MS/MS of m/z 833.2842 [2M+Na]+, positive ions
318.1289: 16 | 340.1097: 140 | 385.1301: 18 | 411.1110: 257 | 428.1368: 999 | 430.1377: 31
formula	C18H23N5O4S
instrument	Bruker timsTOF Pro 2
collision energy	40 eV
ccs	268.6
